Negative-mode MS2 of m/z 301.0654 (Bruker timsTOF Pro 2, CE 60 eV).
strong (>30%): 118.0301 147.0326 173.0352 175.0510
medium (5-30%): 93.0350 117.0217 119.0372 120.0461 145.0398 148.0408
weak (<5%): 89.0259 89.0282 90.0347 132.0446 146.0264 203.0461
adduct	[M-H]-
formula	C15H14N2O3S
groups	amide, lactam, benzene ring, thiophene
smiles	O=C1COc2cc(C(=O)NCCc3ccsc3)ccc2N1
name	3-oxo-N-[2-(thiophen-3-yl)ethyl]-3,4-dihydro-2H-1,4-benzoxazine-7-carboxamide
